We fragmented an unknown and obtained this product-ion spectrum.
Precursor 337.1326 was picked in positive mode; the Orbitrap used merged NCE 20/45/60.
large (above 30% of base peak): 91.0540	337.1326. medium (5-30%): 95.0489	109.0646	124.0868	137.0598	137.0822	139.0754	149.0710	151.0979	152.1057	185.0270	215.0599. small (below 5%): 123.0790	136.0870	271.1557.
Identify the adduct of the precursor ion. [M+H]+. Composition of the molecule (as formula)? C15H20N4O3S. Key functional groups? methoxy, aniline nitrogen, sulfonamide, benzene ring, pyrimidine. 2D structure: COc1ccc(S(=O)(=O)NCc2nccc(N(C)C)n2)cc1C.
